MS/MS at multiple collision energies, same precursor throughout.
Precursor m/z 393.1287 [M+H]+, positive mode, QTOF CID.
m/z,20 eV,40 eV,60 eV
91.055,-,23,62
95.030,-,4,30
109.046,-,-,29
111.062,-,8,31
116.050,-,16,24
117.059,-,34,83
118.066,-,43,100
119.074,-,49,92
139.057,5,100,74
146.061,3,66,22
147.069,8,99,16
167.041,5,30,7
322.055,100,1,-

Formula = C19H21FN2O4S
Smiles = c1cc(NC(=O)C(C)Oc2cccc(F)c2)ccc1S(=O)(=O)N(C)C1CC1
